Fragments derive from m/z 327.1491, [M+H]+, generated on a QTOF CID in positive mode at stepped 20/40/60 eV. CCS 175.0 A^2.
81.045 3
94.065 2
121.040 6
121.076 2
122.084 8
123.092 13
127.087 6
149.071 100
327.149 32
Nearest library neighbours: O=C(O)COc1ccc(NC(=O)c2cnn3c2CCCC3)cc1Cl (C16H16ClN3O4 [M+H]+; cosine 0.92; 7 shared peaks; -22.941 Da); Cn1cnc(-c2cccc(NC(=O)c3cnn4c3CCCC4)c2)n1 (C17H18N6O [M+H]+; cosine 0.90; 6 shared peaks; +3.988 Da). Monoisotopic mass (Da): 326.1413. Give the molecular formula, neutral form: C14H22N4O3S. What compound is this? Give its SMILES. CS(=O)(=O)N1CCCC1CNC(=O)c1cnn2c1CCCC2.
